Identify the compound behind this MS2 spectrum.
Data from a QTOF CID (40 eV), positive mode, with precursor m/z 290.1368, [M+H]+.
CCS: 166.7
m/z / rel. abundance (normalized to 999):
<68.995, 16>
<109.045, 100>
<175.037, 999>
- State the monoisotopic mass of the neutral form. 289.1290
- Write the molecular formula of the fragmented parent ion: C14H19F3NO2+
- Which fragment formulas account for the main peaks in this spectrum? 175.037 C8H6F3O+
- Fragment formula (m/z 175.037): C8H6F3O+
- The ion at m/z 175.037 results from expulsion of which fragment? C6H13NO
- Molecular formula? C14H18F3NO2
- How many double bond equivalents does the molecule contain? 5
- Which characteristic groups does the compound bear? alcohol, secondary amine, benzene ring, trifluoromethyl
- Identify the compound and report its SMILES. OCC1CCC(NCc2ccc(OC(F)(F)F)cc2)C1
- Which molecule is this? [(1R,3S)-3-({[4-(trifluoromethoxy)phenyl]methyl}amino)cyclopentyl]methanol
